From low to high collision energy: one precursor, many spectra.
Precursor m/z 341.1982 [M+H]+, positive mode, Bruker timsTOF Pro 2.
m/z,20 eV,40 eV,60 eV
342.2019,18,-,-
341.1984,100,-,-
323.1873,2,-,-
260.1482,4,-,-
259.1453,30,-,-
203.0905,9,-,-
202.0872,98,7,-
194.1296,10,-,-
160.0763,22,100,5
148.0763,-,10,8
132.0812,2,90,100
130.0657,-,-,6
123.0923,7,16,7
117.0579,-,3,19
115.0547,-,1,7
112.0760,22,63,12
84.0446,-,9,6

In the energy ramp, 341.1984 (C19H25N4O2+) starts as the base peak and 132.0812 (C9H10N+) ends as it.
{"formula": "C19H24N4O2", "name": "N-[3-(4-methyl-1H-pyrazol-1-yl)propyl]-3-(2-oxo-1,2,3,4-tetrahydroquinolin-1-yl)propanamide", "smiles": "Cc1cnn(CCCNC(=O)CCN2C(=O)CCc3ccccc32)c1"}
